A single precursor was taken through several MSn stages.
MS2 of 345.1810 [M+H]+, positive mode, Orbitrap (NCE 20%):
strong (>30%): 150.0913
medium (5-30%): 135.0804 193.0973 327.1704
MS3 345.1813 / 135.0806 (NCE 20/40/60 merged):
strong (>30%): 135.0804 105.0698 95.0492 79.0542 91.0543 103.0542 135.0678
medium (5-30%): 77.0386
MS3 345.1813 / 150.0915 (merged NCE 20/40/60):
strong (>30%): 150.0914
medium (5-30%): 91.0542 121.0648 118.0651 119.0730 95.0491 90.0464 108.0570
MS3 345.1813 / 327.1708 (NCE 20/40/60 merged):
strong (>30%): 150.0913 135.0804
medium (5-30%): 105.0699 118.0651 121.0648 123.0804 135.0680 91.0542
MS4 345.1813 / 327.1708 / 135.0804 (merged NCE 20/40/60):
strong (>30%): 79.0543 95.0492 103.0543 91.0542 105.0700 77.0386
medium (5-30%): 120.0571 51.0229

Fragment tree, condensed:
C19H25N2O4+, minus C10H14N2O3 gives C9H11O+
C19H25N2O4+, minus C10H13NO3 gives C9H12NO+
C19H25N2O4+, minus H2O gives C19H23N2O3+, minus C10H12N2O2 gives C9H11O+
Q: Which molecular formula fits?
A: C19H24N2O4
Q: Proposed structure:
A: COc1cccc(C(O)CNC(=O)NC(C)c2cccc(OC)c2)c1
